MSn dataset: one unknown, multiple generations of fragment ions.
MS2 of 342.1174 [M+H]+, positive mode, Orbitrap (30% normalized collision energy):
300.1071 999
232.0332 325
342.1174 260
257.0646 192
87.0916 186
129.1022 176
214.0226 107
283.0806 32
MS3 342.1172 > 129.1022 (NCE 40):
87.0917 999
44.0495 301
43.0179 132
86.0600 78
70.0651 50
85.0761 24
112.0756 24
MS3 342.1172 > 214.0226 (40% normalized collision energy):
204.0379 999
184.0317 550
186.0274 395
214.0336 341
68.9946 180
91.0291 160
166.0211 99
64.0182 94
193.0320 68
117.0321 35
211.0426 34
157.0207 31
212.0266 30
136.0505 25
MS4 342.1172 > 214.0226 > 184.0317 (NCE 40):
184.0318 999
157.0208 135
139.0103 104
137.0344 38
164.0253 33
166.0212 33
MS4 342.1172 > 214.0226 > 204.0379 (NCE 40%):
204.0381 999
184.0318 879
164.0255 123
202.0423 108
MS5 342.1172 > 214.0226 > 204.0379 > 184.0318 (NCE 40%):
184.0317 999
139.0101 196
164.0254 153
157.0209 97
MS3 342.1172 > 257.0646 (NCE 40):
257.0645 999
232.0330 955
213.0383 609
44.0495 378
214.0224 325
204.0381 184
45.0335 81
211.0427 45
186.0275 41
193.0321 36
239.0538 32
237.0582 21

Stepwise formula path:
C14H15F3N5O2+ -(C8H2F3N3O)-> C6H13N2O+
C14H15F3N5O2+ -(C6H12N2O)-> C8H3F3N3O+
C14H15F3N5O2+ -(C4H7NO)-> C10H8F3N4O+
- Formula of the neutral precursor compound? C14H14F3N5O2
- Structure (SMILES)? CC(=O)N1CCN(C(=O)c2cncc3[nH]c(C(F)(F)F)nc23)CC1
